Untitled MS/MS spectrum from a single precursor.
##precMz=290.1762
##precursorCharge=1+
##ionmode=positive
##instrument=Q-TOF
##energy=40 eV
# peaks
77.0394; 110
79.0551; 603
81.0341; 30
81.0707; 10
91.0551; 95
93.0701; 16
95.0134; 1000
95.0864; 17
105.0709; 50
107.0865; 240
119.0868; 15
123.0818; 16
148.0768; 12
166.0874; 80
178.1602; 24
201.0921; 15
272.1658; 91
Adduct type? [M+H]+. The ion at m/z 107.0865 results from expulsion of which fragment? C9H13NO3. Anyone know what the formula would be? C17H23NO3. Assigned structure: CC1(C)CN(C(=O)c2ccco2)CC2(CC3CCC2C3)O1. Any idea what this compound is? (1S,2R,4R)-4'-(furan-2-carbonyl)-6',6'-dimethylspiro[bicyclo[2.2.1]heptane-2,2'-morpholine].
